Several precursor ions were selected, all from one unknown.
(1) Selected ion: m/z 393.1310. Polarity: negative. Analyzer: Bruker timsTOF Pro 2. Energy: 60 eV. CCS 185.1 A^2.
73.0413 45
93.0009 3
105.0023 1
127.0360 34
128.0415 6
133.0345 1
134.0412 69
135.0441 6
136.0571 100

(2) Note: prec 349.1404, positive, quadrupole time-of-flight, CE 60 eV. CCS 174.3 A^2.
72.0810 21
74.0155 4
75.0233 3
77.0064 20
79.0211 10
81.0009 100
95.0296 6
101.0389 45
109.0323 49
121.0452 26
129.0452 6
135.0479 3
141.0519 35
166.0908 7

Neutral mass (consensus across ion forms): 348.1328 from 393.1310 as [M+HCOO]-; 348.1331 from 349.1404 as [M+H]+
Suggest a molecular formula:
C15H22F2N2O3S
What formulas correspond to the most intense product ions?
from the [M+HCOO]- precursor, 136.0571 C8H7FN-; 134.0412 C8H5FN-; 73.0413 C2H5N2O-
Putative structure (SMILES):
CCS(=O)(=O)CC(C)N(C)C(=O)NCCc1ccc(F)cc1F
